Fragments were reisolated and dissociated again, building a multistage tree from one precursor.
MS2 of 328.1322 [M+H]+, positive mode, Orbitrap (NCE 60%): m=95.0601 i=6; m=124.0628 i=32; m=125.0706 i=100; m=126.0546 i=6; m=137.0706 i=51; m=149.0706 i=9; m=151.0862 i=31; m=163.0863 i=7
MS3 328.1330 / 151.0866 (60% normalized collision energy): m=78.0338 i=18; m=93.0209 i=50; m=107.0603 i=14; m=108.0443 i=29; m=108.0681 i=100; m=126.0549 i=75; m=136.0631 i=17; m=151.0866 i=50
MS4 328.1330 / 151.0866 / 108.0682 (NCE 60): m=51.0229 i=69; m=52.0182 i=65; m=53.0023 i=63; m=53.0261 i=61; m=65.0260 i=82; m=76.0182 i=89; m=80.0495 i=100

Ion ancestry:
C14H22N3O4S+, minus C6H11NO3S gives C8H11N2O+, minus C2H3O gives C6H8N2+
{"formula": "C14H21N3O4S", "smiles": "COc1ccnc(N2CCN(S(=O)(=O)C3CCOC3)CC2)c1"}
